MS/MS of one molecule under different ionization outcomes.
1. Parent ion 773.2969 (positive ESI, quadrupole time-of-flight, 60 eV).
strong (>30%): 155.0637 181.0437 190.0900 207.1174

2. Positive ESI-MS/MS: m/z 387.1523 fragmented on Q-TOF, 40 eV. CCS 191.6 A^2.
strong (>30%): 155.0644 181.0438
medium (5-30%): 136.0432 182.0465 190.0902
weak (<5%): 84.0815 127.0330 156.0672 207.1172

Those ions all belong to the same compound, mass 386.1448 from 773.2969 as [2M+H]+; 386.1450 from 387.1523 as [M+H]+.
formula: C16H26N4O3S2
fragments: from the [2M+H]+ precursor, 190.0900 C8H16NO2S+, 181.0437 C8H9N2OS+, 155.0637 C7H11N2S+
smiles: CCCS(=O)(=O)N1CCC(NC(=O)Nc2nc3c(s2)CCCC3)CC1
